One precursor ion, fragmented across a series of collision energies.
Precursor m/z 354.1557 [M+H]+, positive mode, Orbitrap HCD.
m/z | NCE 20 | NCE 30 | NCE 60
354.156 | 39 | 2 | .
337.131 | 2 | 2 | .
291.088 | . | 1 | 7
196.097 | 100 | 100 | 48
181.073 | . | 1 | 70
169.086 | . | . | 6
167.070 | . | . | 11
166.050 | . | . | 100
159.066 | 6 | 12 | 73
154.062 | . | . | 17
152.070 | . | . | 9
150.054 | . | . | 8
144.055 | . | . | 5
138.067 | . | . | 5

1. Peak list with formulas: 167.070 C9H11O3+; 159.066 C8H7N4+
2. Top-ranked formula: C18H19N5O3
3. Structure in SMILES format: COc1cc(OC)c(C2N=C(N)Nc3nc4ccccc4n32)cc1OC
